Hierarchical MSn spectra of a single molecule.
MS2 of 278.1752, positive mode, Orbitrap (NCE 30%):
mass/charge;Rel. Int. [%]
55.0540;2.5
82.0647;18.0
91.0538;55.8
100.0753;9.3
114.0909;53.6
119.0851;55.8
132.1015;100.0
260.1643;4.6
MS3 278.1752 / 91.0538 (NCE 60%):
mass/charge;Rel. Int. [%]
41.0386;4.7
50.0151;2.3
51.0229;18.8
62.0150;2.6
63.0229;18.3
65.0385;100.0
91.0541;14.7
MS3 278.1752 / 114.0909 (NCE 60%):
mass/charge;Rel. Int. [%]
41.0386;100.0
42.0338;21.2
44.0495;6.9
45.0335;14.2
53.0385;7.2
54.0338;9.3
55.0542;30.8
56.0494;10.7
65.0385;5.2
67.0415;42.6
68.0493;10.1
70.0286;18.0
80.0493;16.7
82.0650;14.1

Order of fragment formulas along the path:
C16H24NO3+, minus C9H17NO3 gives C7H7+
C16H24NO3+, minus C10H12O2 gives C6H12NO+
{"adduct": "[M+H]+", "formula": "C16H23NO3", "smiles": "CCC(C(=O)N1CC(OC)CC1CO)c1ccccc1"}
